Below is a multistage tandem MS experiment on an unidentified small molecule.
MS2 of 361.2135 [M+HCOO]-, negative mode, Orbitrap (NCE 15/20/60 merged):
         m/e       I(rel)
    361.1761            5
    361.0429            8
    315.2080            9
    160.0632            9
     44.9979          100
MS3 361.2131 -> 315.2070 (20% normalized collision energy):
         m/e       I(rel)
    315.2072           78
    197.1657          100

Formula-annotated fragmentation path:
C20H29N2O4- -(CH2O2)-> C19H27N2O2-
Which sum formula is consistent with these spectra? C19H28N2O2. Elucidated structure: CC(C)CC(C)C(=O)NC1CCN(C(=O)C2C=CC=CC=C2)C1.
